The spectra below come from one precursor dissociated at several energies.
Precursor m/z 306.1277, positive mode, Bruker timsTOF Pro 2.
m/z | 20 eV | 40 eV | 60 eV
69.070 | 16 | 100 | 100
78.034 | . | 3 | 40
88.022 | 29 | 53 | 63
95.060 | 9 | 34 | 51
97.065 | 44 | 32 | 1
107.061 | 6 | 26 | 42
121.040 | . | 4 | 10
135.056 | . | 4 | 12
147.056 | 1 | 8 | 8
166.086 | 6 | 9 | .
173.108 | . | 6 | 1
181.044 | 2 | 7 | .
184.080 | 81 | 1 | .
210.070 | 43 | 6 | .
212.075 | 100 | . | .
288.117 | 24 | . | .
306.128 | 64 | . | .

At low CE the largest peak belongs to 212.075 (C10H14NO2S+); by high CE, 69.070 (C5H9+) is largest.
Q: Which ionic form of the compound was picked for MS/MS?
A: [M+H]+
Q: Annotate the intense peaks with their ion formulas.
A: 288.117 C15H18N3OS+; 212.075 C10H14NO2S+; 210.070 C9H12N3OS+; 184.080 C9H14NOS+; 135.056 C7H7N2O+; 107.061 C6H7N2+; 97.065 C6H9O+; 95.060 C5H7N2+
Q: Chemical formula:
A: C15H19N3O2S
Q: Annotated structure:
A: c1cccnc1NC(=O)C1CSCN1C(=O)C1CCCC1
